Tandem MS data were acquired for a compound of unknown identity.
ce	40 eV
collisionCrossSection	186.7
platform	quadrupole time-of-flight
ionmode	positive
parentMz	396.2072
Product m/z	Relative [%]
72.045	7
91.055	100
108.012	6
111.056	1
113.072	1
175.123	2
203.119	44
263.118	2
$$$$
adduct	[M+H]+
neutral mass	395.1991
precursor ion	C18H30N5O3S+
fragments	203.119 C12H15N2O+, 108.012 C2H6NO2S+, 91.055 C7H7+, 72.045 C3H6NO+
formula	C18H29N5O3S
groups	tertiary amine; sulfonamide; urea; benzene ring; piperazine
smiles	CN(C)S(=O)(=O)N1CCN(C(=O)N2CCN(Cc3ccccc3)CC2)CC1
